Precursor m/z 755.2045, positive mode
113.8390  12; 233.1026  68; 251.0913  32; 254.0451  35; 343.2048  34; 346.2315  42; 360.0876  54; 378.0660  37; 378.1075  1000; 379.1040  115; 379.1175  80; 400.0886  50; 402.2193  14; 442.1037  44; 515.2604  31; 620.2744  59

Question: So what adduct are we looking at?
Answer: [2M+H]+
Question: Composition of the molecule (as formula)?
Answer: C18H14F3N3O3
Question: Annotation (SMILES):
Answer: c12c(coc1C(=O)Nc1cnn(-c3cccc(C(F)(F)F)c3)c1)COCC2
Question: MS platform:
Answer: Bruker timsTOF Pro 2
Question: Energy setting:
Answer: 40 eV
Question: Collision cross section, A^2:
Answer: 254.9
